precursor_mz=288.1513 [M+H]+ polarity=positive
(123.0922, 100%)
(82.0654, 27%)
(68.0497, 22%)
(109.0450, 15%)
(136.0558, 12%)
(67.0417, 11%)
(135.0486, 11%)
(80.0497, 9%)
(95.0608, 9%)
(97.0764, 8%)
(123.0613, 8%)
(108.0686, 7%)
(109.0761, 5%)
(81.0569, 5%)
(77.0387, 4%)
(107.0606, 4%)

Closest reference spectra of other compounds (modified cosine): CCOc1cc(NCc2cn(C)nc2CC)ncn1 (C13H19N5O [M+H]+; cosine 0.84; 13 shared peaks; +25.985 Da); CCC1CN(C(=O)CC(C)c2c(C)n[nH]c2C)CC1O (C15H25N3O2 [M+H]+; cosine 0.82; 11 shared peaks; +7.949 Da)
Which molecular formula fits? C16H18FN3O
What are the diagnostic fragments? 109.0450 = fluorobenzyl
Best-matching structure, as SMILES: Cc1n[nH]c(C)c1C(C)C(=O)N1Cc2cccc(F)c2C1
Instrument: Bruker timsTOF Pro 2
Collision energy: 60 eV
Collision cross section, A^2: 174.0
